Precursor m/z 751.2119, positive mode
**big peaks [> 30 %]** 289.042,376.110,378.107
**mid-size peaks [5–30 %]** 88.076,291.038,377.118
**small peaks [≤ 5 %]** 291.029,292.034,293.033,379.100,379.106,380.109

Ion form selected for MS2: [2M+H]+
Identify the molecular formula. C15H22ClN3O4S
Exercise: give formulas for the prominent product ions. 88.076 C4H10NO+
SMILES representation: CCN(CC)C(=O)c1ccc(NS(=O)(=O)N2CC(OC)C2)cc1Cl
MS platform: Bruker timsTOF Pro 2
CE: 40 eV
CCS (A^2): 266.2
